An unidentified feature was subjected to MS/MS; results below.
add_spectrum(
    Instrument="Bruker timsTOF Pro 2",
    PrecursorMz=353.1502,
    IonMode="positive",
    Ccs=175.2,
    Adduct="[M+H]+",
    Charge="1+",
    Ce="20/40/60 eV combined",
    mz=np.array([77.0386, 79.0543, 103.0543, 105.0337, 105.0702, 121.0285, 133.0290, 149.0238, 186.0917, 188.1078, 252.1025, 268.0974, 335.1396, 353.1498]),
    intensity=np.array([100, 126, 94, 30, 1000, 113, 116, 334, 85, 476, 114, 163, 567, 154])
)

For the [M+H]+ case the neutral comes to 353.1502 - 1.0073 = 352.1429 Da.
Candidates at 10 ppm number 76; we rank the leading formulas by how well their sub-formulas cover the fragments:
C13H20N8O2S -0.2 ppm, 100%
C20H20N2O4 +1.8 ppm, 100%
C15H21ClN6O2 +4.2 ppm, 100%
Rather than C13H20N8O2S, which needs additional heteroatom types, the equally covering C20H20N2O4 is selected (+1.8 ppm, RDBE 12).
Going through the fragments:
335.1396 C20H19N2O3+, loss of water (H2O)
268.0974 C16H14NO3+, loss of C4H7NO
188.1078 C12H14NO+, loss of C8H7NO3
149.0238 C8H5O3+, loss of C12H16N2O
133.0290 C8H5O2+, loss of C12H16N2O2
105.0702 C8H9+, loss of C12H12N2O4
79.0543 C6H7+, loss of C14H14N2O4
Explained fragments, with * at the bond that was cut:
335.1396 *C(=O)c1cccc(C(=O)NCc2cccc(CN3CCCC3=O)c2)c1
268.0974 *Cc1cccc(CNC(=O)c2cccc(C(=O)O)c2)c1
188.1078 *Cc1cccc(CN2CCCC2=O)c1
149.0238 *C(=O)c1cccc(C(=O)O)c1
The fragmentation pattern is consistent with O=C(O)c1cccc(C(=O)NCc2cccc(CN3CCCC3=O)c2)c1, formula C20H20N2O4.
